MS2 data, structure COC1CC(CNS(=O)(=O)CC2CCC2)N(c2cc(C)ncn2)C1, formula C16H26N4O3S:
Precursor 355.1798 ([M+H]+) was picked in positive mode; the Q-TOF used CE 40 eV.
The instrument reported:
>30% | 206.130 192.114 174.104 160.088 134.072
5-30% | 355.181 166.098 165.091 162.104 110.072 97.065 82.065
CCS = 183.2
